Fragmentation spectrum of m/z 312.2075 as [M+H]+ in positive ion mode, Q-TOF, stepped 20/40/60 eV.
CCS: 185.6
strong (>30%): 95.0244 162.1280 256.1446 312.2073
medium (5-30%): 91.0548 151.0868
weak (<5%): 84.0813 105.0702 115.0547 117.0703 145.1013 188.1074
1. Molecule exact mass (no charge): 311.1998
2. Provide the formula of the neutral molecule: C19H25N3O
3. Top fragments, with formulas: 256.1446 C15H18N3O+; 162.1280 C11H16N+; 151.0868 C8H11N2O+; 145.1013 C11H13+; 117.0703 C9H9+; 95.0244 C4H3N2O+; 91.0548 C7H7+; 84.0813 C5H10N+
4. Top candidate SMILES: CC(C)(C)n1cc(C(=O)N2CCC(c3ccccc3)CC2)cn1
